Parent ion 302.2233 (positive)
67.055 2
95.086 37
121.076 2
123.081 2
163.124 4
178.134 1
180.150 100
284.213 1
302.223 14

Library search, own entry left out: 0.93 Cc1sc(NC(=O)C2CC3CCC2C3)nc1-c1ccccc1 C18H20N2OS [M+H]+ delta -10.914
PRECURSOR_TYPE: [M+H]+
Which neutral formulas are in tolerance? C15H28FN3O2 (-1.8 ppm), C18H27N3O (+2.0 ppm), C15H31N3OS (-9.2 ppm); 8 CHNOPSFCl formulas within 10 ppm
Which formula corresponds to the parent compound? C18H27N3O
State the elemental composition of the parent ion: C18H28N3O+
Which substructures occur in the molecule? amide, piperidine, imidazole
Connectivity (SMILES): Cn1ccnc1CC1CCCN(C(=O)C2CC3CCC2C3)C1
Instrument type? Bruker timsTOF Pro 2
Collision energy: 40 eV
Collision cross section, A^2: 174.2
